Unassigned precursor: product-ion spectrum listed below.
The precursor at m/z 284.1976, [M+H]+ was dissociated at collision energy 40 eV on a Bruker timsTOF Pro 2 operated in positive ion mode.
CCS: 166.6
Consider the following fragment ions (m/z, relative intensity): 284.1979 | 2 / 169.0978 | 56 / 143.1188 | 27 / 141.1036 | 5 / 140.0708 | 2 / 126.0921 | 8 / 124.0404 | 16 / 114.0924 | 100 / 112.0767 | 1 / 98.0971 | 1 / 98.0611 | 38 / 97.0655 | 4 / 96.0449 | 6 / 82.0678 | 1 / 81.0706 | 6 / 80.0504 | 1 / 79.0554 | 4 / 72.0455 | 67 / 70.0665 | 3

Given [M+H]+, one obtains M = 284.1976 - 1.0073 = 283.1903 Da.
Mass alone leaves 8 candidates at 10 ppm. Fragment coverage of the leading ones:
C14H25N3O3 +2.6 ppm, 100%
C9H26ClN7O +5.6 ppm, 22%
C8H26N7O2P +6.2 ppm, 74%
C14H25N3O3 explains the most fragment signal, so it is taken as the formula (+2.6 ppm, 4 rings plus double bonds).
With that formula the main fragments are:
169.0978 C8H13N2O2+, loss of C6H13NO
143.1188 C7H15N2O+, loss of C7H11NO2
126.0921 C7H12NO+, loss of C7H14N2O2
124.0404 C6H6NO2+, loss of C8H20N2O
114.0924 C6H12NO+, loss of C8H14N2O2
98.0611 C5H8NO+, loss of C9H18N2O2
72.0455 C3H6NO+, loss of C11H20N2O2
Q: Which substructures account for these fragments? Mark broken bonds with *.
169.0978 *C(=O)N1CCC(C(=O)N(C)C)C1
143.1188 *N1CCC(C(=O)N(C)C)C1
126.0921 *CCC(C*)C(=O)N(C)C
124.0404 *C(=O)C1CCN(C(*)=O)C1
Spectrum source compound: CCC1OCCC1NC(=O)N1CCC(C(=O)N(C)C)C1, C14H25N3O3.
